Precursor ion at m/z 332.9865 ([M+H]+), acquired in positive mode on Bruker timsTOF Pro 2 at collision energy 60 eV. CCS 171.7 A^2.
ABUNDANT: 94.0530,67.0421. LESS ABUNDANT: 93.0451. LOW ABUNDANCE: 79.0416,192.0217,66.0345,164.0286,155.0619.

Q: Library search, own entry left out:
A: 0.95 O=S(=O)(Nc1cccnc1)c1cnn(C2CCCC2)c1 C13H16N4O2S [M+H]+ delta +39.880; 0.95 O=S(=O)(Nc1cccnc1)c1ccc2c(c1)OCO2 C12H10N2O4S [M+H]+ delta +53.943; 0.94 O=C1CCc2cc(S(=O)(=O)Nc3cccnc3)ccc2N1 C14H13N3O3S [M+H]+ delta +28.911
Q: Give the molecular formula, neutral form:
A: C12H10Cl2N2O3S
Q: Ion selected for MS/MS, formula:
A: C12H11Cl2N2O3S+
Q: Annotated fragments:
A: 94.0530 C5H6N2+, 93.0451 C5H5N2+
Q: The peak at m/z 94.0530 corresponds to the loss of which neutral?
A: C7H5Cl2O3S
Q: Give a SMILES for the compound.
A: COc1c(S(=O)(=O)Nc2cccnc2)ccc(Cl)c1Cl
